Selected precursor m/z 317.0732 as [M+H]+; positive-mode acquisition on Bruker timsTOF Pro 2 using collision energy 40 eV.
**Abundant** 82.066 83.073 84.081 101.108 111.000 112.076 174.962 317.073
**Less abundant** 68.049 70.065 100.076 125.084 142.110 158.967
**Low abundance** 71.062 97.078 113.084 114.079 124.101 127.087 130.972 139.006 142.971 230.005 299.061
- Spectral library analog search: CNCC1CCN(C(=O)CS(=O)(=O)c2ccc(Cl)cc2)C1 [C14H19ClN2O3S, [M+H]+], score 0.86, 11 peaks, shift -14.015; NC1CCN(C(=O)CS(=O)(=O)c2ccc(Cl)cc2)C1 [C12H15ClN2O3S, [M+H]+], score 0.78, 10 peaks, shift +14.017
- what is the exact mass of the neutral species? 316.0648
- Candidate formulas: C13H17ClN2O3S (+3.4 ppm), C14H7F3N6 (-7.9 ppm), C9H13FN8S2 (-9.3 ppm), C18H17ClOS (-9.3 ppm); 80 CHNOPSFCl formulas within 10 ppm
- Give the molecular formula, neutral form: C13H17ClN2O3S
- Proposed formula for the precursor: C13H18ClN2O3S+
- Peak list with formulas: 174.962 C6H4ClO2S+, 125.084 C7H11NO+, 112.076 C6H10NO+, 111.000 C6H4Cl+, 101.108 C5H13N2+, 84.081 C5H10N+, 83.073 C5H9N+, 82.066 C5H8N+
- Characteristic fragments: 70.065 = pyrrolinium (proline/pyrrolidine immonium)
- Structure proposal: NCC1CCN(C(=O)CS(=O)(=O)c2ccc(Cl)cc2)C1
